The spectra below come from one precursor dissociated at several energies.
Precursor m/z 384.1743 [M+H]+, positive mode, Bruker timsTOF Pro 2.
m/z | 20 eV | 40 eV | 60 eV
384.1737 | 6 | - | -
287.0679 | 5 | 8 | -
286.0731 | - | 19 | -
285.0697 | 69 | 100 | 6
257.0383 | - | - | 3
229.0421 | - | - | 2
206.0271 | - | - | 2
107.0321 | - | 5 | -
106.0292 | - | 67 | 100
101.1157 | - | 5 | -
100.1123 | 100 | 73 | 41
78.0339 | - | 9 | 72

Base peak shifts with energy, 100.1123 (C6H14N+) first, then 106.0292 (C6H4NO+) at the top of the ramp.
- Molecular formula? C21H25N3O2S
- Elucidated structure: CCC1CCN(C(=O)c2c(NC(=O)c3cccnc3)sc3c2CCCC3)C1
